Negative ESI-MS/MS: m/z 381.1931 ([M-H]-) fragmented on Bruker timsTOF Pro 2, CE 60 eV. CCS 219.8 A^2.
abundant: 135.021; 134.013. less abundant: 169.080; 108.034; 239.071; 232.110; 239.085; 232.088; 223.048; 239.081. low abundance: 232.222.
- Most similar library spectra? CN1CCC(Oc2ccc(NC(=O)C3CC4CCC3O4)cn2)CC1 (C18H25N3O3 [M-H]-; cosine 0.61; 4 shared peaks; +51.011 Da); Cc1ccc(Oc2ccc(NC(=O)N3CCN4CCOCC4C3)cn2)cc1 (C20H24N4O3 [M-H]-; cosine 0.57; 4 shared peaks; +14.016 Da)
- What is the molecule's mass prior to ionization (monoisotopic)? 382.2005
- Which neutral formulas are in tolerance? C21H26N4O3 (-0.3 ppm), C12H28FN8O3P (-0.6 ppm), C15H32Cl2N6O (-2.8 ppm), C21H29ClF2N2 (+4.3 ppm), C13H31ClN8OS (-6.9 ppm); 62 CHNOPSFCl formulas within 10 ppm
- Anyone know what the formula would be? C21H26N4O3
- Molecular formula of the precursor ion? C21H25N4O3-
- Fragment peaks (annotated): 135.021 C6H3N2O2-, 134.013 C6H2N2O2-, 108.034 C5H4N2O-
- Resolved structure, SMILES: C1COCC2CN(C(=O)Nc3ccc(Oc4ccc(C)c(C)c4)nc3)CCN12
- Which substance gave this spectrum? N-[6-(3,4-dimethylphenoxy)pyridin-3-yl]-octahydropyrazino[2,1-c][1,4]oxazine-8-carboxamide
